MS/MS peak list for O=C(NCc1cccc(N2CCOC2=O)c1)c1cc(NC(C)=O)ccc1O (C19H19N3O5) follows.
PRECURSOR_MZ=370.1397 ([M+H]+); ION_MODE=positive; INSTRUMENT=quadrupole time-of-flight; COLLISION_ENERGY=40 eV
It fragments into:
[(178.051, 100%) <C9H8NO3+> / (176.071, 85%) <C10H10NO2+> / (136.040, 40%) <C7H6NO2+> / (108.045, 18%) <C6H6NO+> / (117.058, 8%) <C8H7N+> / (150.055, 7%) <C8H8NO2+> / (105.070, 7%) / (132.082, 4%) <C9H10N+> / (80.049, 4%) <C5H6N+> / (311.105, 3%) <C17H15N2O4+>]
